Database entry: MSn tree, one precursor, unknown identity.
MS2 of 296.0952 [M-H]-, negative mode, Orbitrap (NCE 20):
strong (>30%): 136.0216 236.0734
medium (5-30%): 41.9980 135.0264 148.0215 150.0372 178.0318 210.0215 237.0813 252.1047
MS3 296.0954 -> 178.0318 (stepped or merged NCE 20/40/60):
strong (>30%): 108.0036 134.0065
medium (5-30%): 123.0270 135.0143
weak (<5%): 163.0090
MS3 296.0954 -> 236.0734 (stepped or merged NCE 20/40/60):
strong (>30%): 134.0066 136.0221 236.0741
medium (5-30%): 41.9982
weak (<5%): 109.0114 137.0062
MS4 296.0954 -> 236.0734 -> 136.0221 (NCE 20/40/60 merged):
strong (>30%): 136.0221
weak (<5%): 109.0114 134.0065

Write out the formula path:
C14H18NO4S- -(C5H10O3)-> C9H8NOS-
C14H18NO4S- -(C2H4O2)-> C12H14NO2S- -(C5H8O2)-> C7H6NS-
Molecular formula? C14H19NO4S
Translate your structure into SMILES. CSc1ccc(C(NC(=O)OC(C)(C)C)C(=O)O)cc1
